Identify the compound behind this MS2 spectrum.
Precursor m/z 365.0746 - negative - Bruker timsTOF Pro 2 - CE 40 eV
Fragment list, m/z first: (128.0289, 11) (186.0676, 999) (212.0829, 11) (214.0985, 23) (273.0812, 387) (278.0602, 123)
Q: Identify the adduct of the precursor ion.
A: [M-H]-
Q: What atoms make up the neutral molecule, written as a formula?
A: C15H18N4O3S2
Q: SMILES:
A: n1nc(NC(=O)c2ccc(N3CCCS3(=O)=O)cc2C)sc1CC
Q: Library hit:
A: 4-(1,1-dioxo-1lambda6,2-thiazolidin-2-yl)-N-(5-ethyl-1,3,4-thiadiazol-2-yl)-2-methylbenzamide
